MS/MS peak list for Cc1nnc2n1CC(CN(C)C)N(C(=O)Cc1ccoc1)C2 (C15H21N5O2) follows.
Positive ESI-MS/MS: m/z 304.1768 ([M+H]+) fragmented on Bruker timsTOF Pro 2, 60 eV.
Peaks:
Product m/z | 81.0346 | 122.0719 | 84.0567 | 96.0563 | 134.0722 | 77.0390 | 81.0458 | 134.0607 | 110.0724 | 176.0830 | 148.0878 | 174.0671 | 106.0658 | 91.0551 | 120.0451 | 147.0790 | 80.0502 | 137.0832 | 120.0814 | 79.0555
rel. int. | 100 | 51 | 27 | 26 | 19 | 17 | 13 | 12 | 10 | 10 | 10 | 9 | 9 | 8 | 7 | 7 | 6 | 6 | 6 | 6
ion | C5H5O+ | C6H8N3+ | C3H6N3+ | C4H6N3+ | C7H8N3+ | - | C4H5N2+ | C8H8NO+ | C5H8N3+ | C9H10N3O+ | C8H10N3+ | C9H8N3O+ | C7H8N+ | - | C7H6NO+ | - | C5H6N+ | C6H9N4+ | C8H10N+ | -
Ion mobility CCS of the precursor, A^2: 172.0
